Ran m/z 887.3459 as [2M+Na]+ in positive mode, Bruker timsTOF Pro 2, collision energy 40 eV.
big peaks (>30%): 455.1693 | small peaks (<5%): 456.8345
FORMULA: C24H24N4O4
